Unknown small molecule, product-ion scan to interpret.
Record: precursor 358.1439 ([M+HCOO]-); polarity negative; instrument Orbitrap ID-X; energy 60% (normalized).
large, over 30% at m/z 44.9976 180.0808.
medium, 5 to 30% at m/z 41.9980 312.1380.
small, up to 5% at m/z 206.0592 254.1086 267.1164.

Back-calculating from [M+HCOO]-, 358.1439 - 44.9982 yields a neutral mass of 313.1457 Da.
Q: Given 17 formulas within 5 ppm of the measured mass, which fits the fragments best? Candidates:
C9H24ClN7OS +1.7 ppm, 97%
C15H16FN7 +1.8 ppm, 97%
C8H24N7O2PS +2.3 ppm, 97%
C22H19NO -3.1 ppm, 100%
C11H24FN3O4S -4.7 ppm, 100%
Tie-break: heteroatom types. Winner C22H19NO (-3.1 ppm, RDBE 14); runner-up C11H24FN3O4S needs more element kinds.
Fragment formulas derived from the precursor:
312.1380 C22H18NO-, loss of formic acid from the adduct (CH2O2)
206.0592 C14H8NO-, loss of C9H12O2
180.0808 C13H10N-, loss of C10H10O3
41.9980 CNO-, loss of C22H20O2; cyanate
Candidate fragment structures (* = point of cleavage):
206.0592 *C(=O)Nc1ccc2c(c1)Cc1ccccc1-2
180.0808 *Nc1ccc2c(c1)Cc1ccccc1-2
Answer: N-(9H-fluoren-2-yl)-3-phenylpropanamide; C22H19NO; O=C(CCc1ccccc1)Nc1ccc2c(c1)Cc1ccccc1-2
